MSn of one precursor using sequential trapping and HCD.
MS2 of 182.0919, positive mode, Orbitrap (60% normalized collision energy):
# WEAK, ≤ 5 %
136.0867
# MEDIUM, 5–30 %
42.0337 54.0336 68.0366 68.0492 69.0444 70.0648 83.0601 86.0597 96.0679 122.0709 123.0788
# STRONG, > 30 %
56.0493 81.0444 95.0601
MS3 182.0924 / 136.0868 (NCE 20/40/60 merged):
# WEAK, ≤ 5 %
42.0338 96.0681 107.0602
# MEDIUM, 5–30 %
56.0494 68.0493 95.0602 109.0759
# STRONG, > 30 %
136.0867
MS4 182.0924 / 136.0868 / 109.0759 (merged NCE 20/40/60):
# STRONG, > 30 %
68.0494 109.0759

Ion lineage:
C8H12N3O2+, minus CH2O2 gives C7H10N3+, minus CHN gives C6H9N2+
1. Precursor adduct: [M+H]+
2. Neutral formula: C8H11N3O2
3. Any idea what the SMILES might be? O=C(O)CN1CCn2ccnc2C1
